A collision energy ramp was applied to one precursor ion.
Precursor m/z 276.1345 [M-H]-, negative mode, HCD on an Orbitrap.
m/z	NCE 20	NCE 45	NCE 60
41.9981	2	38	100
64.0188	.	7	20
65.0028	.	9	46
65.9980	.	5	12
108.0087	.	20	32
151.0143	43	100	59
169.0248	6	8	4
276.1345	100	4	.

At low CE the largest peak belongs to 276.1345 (C14H18N3O3-); by high CE, 41.9981 (CNO-) is largest.
Fragments: 151.0143 C6H3N2O3-, 108.0087 C5H2NO2-, 65.0028 C4HO-, 64.0188 C4H2N-, 41.9981 CNO-
Formula: C14H19N3O3
Smiles: CC1(C)CC2CN(C(=O)Cc3cc(=O)[nH]c(=O)[nH]3)CC21
